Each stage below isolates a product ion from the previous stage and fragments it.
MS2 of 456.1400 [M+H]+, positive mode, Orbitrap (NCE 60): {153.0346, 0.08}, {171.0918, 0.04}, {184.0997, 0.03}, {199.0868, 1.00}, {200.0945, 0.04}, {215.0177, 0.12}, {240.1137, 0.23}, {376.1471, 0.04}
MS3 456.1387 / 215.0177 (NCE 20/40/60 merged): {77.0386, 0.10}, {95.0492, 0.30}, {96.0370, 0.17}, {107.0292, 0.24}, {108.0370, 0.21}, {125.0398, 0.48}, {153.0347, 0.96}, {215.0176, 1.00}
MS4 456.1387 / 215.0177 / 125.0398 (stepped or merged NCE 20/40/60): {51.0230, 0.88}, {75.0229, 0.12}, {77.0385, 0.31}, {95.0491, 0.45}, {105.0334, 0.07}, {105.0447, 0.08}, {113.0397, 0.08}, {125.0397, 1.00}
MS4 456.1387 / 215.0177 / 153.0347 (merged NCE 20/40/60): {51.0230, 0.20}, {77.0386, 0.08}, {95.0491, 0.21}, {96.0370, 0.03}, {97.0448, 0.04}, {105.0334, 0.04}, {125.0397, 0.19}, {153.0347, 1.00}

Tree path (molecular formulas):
C23H23FN3O4S+, minus C14H15N3O gives C9H8FO3S+, minus CH2OS gives C8H6FO2+
{"formula": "C23H22FN3O4S", "class": "Organoheterocyclic compounds > Benzoxazepines", "smiles": "Cc1c(C(=O)N2CCOc3ccc(-c4ccc(N)nc4)cc3C2)ccc(S(C)(=O)=O)c1F"}
